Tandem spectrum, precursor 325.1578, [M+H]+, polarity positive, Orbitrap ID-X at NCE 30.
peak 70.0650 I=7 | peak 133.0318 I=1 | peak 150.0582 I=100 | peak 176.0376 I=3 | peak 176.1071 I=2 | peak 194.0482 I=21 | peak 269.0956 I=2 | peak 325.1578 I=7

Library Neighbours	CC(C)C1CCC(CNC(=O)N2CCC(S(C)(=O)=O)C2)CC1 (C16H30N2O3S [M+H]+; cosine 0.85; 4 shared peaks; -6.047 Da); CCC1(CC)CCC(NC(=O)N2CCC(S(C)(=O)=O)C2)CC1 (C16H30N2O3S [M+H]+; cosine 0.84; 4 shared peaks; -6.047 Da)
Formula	C16H24N2O3S
Fragments	176.0376 C6H10NO3S+, 150.0582 C5H12NO2S+, 70.0650 C4H8N+
Diagnostic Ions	70.0650 = pyrrolinium (proline/pyrrolidine immonium)
Smiles	CC(C)(C)c1ccc(NC(=O)N2CCC(S(C)(=O)=O)C2)cc1
